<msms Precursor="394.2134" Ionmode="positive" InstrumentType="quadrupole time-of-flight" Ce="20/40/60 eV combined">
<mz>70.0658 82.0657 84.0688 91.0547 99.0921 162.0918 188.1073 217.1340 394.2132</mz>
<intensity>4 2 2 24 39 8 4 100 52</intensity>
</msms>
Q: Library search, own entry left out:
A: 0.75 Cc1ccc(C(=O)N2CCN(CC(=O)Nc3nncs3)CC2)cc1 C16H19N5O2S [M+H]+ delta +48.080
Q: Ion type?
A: [M+H]+
Q: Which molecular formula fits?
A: C23H27N3O3
Q: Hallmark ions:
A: 91.0547 = benzyl/tropylium
Q: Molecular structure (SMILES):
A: O=C(Cc1ccccc1)N1CCN(CCC(=O)N2CCOc3ccccc32)CC1
Q: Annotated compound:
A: 1-(3,4-dihydro-2H-1,4-benzoxazin-4-yl)-3-[4-(2-phenylacetyl)piperazin-1-yl]propan-1-one
